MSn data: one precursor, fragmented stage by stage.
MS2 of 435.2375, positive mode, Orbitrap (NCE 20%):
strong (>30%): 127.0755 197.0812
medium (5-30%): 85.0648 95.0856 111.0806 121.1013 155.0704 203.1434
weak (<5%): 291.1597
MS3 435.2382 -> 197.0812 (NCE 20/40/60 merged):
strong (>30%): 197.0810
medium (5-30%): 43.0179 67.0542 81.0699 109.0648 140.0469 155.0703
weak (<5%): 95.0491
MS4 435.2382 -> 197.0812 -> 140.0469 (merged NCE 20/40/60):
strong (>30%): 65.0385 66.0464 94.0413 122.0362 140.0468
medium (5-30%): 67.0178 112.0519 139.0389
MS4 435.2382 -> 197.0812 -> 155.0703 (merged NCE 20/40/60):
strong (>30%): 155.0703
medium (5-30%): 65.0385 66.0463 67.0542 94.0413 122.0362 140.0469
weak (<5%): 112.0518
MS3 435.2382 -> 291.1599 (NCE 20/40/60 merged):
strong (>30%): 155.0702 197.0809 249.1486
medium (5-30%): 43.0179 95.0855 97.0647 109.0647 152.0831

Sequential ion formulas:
C24H35O7+ -(C14H22O3)-> C10H13O4+ -(C3H5O)-> C7H8O3+
C24H35O7+ -(C14H22O3)-> C10H13O4+ -(C2H2O)-> C8H11O3+
C24H35O7+ -(C7H12O3)-> C17H23O4+
Q: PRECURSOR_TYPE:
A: [M+H]+
Q: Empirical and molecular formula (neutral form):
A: C24H34O7
Q: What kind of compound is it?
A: Lipids and lipid-like molecules > Fatty Acyls > Fatty alcohols
Q: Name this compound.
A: Verrucosidinol
Q: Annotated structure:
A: COc1c(C)c(C(C)(O)C(O)C(C)=CC(C)=CC2(C)OC(C)C3(C)OC23)oc(=O)c1C
